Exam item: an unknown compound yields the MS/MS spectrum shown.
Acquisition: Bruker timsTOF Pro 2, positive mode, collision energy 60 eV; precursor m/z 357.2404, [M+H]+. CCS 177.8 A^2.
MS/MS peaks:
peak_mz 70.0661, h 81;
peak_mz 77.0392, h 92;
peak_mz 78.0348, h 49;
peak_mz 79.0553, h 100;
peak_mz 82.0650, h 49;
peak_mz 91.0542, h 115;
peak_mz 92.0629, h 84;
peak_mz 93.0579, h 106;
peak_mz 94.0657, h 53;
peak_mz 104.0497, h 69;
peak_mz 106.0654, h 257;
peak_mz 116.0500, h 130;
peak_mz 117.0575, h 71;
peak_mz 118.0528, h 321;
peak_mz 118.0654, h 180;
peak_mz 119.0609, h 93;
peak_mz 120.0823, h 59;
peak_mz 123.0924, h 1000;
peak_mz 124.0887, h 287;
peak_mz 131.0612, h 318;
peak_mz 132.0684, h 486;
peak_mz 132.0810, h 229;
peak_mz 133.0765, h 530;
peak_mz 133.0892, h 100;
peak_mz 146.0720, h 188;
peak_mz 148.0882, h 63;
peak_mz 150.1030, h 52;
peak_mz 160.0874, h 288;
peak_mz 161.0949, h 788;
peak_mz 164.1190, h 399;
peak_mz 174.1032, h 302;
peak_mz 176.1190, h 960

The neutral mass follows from [M+H]+ as 357.2404 - 1.0073 = 356.2331 Da.
With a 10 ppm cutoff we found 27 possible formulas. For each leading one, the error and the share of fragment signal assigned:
C16H29FN6O2 -1.3 ppm, 84%
C19H28N6O +1.9 ppm, 100%
C17H33N4O2P -2.8 ppm, 84%
C16H32N6OS -7.6 ppm, 84%
Fragment-based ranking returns C19H28N6O; error = +1.9 ppm, RDBE = 9.
Subformula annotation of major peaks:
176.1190 C10H14N3+, loss of C9H15N3O
164.1190 C9H14N3+, loss of C10H15N3O
133.0765 C8H9N2+, loss of C11H20N4O
132.0684 C8H8N2+, loss of C11H21N4O
131.0612 C8H7N2+, loss of C11H22N4O
123.0924 C7H11N2+, loss of C12H18N4O
118.0528 C7H6N2+, loss of C12H23N4O
Pieces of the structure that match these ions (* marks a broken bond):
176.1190 *CCCC(*)c1ccc(N(C)C)nn1
164.1190 *CCC(*)c1ccc(N(C)C)nn1
123.0924 *Cc1c(C)nn(C)c1C
The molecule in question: 1-{2-[6-(dimethylamino)pyridazin-3-yl]pyrrolidin-1-yl}-3-(1,3,5-trimethyl-1H-pyrazol-4-yl)propan-1-one (C19H28N6O), SMILES Cc1nn(C)c(C)c1CCC(=O)N1CCCC1c1ccc(N(C)C)nn1.
